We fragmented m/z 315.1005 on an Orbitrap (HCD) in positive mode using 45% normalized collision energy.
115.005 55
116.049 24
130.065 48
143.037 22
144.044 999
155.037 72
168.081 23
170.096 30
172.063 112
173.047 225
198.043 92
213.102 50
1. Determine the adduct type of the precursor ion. [M+H]+
2. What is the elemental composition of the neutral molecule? C16H15ClN4O
3. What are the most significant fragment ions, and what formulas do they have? 198.043 C8H9ClN3O+, 172.063 C7H11ClN3+, 144.044 C9H6NO+
4. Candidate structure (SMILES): n1cc(Cl)cn1CC1CN(C(=O)c2cc3ccccc3[nH]2)C1
